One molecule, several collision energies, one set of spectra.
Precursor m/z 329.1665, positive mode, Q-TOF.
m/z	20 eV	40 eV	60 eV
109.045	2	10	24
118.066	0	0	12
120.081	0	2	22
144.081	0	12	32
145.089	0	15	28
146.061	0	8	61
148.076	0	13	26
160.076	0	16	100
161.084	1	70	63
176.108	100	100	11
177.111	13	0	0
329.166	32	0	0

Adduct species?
[M+H]+
Candidate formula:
C19H21FN2O2
Best-matching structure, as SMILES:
COc1ccc2c(c1NCC(=O)NCc1ccc(F)cc1)CCC2
Which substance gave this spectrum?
N-[(4-fluorophenyl)methyl]-2-[(5-methoxy-2,3-dihydro-1H-inden-4-yl)amino]acetamide
